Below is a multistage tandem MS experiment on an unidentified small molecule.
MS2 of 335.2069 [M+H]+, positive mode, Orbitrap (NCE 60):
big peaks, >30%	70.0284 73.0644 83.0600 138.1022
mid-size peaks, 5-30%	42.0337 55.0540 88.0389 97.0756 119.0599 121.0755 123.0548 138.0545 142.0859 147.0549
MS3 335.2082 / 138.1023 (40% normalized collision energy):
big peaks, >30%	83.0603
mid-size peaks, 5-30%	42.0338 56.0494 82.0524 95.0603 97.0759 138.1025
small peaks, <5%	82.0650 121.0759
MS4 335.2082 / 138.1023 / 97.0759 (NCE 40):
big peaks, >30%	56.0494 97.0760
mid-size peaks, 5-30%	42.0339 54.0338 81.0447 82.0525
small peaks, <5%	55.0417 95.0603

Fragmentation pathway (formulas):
C17H27N4O3+, minus C10H15NO3 gives C7H12N3+, minus C2H3N gives C5H9N2+
- What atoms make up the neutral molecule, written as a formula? C17H26N4O3
- Proposed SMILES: CCN1C(=O)CC(C(=O)N2CCOC(C)(C)C2)C1c1nccn1C
